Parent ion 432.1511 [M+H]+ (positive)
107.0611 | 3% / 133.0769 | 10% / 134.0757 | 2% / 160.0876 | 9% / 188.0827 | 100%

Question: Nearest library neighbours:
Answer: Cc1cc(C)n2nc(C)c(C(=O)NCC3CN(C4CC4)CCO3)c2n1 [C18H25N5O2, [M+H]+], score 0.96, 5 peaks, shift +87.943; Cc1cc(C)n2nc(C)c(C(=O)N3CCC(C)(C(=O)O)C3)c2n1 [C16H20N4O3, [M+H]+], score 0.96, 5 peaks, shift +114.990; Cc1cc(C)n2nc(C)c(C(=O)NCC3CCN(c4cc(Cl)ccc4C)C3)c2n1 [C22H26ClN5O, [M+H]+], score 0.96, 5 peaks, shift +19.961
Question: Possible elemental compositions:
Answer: C12H27ClN7O6P (-2.5 ppm), C20H22FN5O3S (+2.5 ppm), C12H26N5O10P (+4.9 ppm), C17H18FN9O4 (-6.4 ppm); 184 CHNOPSFCl formulas within 10 ppm
Question: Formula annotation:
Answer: C20H22FN5O3S
Question: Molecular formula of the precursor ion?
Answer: C20H23FN5O3S+
Question: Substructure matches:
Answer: amide, sulfonamide, benzene ring, piperazine, pyrazole, pyrimidine, aryl fluoride
Question: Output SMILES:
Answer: Cc1cc(C)n2nc(C)c(C(=O)N3CCN(S(=O)(=O)c4cccc(F)c4)CC3)c2n1
Question: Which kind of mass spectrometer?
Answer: Bruker timsTOF Pro 2
Question: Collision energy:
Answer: 60 eV
Question: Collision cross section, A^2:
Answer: 193.6
